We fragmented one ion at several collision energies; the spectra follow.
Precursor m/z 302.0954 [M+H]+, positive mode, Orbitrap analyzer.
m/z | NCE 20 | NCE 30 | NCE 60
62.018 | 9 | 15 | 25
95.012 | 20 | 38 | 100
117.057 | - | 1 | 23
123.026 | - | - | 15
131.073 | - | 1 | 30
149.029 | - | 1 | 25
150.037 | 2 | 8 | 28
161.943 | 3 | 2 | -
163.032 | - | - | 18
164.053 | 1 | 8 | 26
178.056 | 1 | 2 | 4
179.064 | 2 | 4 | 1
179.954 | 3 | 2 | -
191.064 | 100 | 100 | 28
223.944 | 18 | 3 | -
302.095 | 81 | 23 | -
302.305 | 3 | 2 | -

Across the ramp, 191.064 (C10H11N2S+) is the base peak at the low end and 95.012 (C5H3O2+) at the high end.
{"fragments": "191.064 C10H11N2S+; 163.032 C8H7N2S+; 95.012 C5H3O2+", "formula": "C15H15N3O2S", "smiles": "Cn1cc(-c2ccc(CCNC(=O)c3ccoc3)s2)cn1"}
